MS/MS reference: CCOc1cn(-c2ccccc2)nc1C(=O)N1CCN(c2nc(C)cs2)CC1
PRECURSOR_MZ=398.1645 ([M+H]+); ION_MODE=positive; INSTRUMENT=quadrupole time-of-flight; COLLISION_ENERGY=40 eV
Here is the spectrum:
| peak_mz | INTENSITY |
| --- | --- |
| 77.0391 | 3 |
| 104.0499 | 14 |
| 106.0656 | 2 |
| 132.0811 | 4 |
| 142.0655 | 2 |
| 159.0921 | 7 |
| 160.0757 | 9 |
| 187.0506 | 38 |
| 187.0870 | 31 |
| 197.0713 | 52 |
| 215.0820 | 100 |
CCS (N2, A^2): 191.6
